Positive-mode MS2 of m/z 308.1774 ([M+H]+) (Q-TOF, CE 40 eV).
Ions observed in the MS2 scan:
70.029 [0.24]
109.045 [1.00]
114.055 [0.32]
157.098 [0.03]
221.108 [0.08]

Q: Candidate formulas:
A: C16H22FN3O2 (+1.7 ppm), C13H23F2N3O3 (-2.0 ppm), C14H27FNO3P (-3.7 ppm), C15H27ClFNO2 (-4.3 ppm), C14H21F4N3 (+9.6 ppm); 15 CHNOPSFCl formulas within 10 ppm
Q: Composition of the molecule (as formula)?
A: C16H22FN3O2
Q: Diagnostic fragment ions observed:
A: 109.045 = fluorobenzyl
Q: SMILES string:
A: O=C(N1CCOCC1)N1CCN(Cc2ccccc2F)CC1
